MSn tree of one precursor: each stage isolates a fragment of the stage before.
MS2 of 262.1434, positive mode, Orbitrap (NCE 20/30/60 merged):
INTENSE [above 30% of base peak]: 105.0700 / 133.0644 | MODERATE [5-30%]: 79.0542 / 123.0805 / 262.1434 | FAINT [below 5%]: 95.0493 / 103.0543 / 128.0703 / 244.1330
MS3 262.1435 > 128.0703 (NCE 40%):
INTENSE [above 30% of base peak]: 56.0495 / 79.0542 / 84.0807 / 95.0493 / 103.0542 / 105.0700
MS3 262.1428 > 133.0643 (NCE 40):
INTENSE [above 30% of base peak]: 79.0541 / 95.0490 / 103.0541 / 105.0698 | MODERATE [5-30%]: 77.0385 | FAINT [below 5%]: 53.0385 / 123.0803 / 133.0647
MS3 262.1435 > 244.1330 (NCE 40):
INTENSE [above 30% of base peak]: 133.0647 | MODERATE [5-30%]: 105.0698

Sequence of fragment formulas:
C15H20NO3+ -(C9H10O)-> C6H10NO2+
C15H20NO3+ -(C6H11NO2)-> C9H9O+
C15H20NO3+ -(H2O)-> C15H18NO2+
{"adduct": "[M+H]+", "formula": "C15H19NO3", "smiles": "Cc1cccc(C)c1C(=O)N1CCCC(C(=O)O)C1"}
